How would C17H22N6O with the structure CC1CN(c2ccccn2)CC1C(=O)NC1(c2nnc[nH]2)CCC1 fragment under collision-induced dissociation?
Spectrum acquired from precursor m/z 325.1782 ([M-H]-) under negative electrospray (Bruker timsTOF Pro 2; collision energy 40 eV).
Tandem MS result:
68.0255:71[C2H2N3-] 93.0210:24[C3HN4-] 109.0523:999[C4H5N4-] 120.0571:670[C6H6N3-] 137.0834:64[C6H9N4-] 204.1143:150[C11H14N3O-] 229.1093:49[C12H13N4O-] 297.1478:307[C15H17N6O-]
Ion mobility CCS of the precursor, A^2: 187.9
